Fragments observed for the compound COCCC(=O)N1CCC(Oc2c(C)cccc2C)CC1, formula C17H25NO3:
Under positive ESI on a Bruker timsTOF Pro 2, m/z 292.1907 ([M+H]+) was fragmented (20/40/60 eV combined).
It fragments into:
68.050 52
82.065 48
84.081 999
97.052 68
105.070 122
108.056 94
110.060 56
112.076 46
138.092 256
170.118 438
178.044 275
206.154 162
260.165 280
292.191 718
Ion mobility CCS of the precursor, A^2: 172.8
